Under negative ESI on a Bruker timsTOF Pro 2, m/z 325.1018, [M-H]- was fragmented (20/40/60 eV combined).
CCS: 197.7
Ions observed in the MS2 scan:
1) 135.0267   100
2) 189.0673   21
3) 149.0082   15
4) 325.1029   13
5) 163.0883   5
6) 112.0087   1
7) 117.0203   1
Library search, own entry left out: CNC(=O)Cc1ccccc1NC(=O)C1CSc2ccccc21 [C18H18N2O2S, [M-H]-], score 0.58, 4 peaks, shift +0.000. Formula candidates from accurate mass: C16H12F2N6 (-0.2 ppm), C18H18N2O2S (+0.5 ppm), C16H17F3N2S (+8.0 ppm); 64 CHNOPSFCl formulas within 10 ppm. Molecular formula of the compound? C18H18N2O2S. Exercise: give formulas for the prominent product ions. 189.0673 C10H9N2O2-; 163.0883 C9H11N2O-; 149.0082 C8H5OS-; 135.0267 C8H7S-. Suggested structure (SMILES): CCC(=O)Nc1ccc(NC(=O)C2CSc3ccccc32)cc1.
